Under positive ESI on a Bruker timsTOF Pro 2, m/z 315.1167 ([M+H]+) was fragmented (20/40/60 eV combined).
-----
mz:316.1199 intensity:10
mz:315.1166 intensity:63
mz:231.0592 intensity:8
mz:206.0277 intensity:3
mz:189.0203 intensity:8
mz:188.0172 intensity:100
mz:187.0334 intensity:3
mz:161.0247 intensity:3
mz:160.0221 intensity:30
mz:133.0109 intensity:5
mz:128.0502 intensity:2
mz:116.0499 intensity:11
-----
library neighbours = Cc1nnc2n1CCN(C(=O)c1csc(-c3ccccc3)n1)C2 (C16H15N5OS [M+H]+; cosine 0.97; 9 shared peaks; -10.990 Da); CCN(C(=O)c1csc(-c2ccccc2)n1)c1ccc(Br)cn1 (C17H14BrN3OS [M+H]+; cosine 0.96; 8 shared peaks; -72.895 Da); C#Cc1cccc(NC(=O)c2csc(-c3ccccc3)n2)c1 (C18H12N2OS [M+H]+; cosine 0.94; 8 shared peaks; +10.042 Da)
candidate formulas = C11H17F3N2O5 (+1.5 ppm), C17H18N2O2S (+1.7 ppm), C22H15FO (-4.0 ppm), C9H14F4N6O2 (-6.4 ppm); 53 CHNOPSFCl formulas within 10 ppm
formula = C17H18N2O2S
fragments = 231.0592 C12H11N2OS+, 206.0277 C10H8NO2S+, 188.0172 C10H6NOS+, 187.0334 C10H7N2S+, 160.0221 C9H6NS+
rdbe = 10
smiles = O=C(c1csc(-c2ccccc2)n1)N1CCOC2CCCC21
